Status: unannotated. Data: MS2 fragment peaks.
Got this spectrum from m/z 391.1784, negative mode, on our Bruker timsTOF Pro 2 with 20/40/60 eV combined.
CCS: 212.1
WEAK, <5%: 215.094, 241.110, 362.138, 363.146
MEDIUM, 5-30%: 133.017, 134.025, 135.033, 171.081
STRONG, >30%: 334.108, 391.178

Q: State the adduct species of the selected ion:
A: [M-H]-
Q: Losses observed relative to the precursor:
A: C2H4 (ethylene) to 363.146
Q: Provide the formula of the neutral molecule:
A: C22H24N4O3
Q: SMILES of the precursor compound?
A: CCOc1ccc2c(c1)C(NC(=O)c1ccc(-c3n[nH]c(CC)n3)cc1)CCO2
